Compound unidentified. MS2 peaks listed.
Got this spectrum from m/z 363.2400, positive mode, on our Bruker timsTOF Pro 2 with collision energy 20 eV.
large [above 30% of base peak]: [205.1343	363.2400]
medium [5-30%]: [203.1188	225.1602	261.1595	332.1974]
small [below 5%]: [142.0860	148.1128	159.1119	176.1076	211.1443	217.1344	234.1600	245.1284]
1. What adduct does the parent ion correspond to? [M+H]+
2. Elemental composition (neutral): C19H30N4O3
3. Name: N,1-dimethyl-5-{1-[3-(morpholin-4-yl)-3-oxopropyl]piperidin-2-yl}-1H-pyrrole-2-carboxamide
4. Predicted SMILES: CNC(=O)c1ccc(C2CCCCN2CCC(=O)N2CCOCC2)n1C
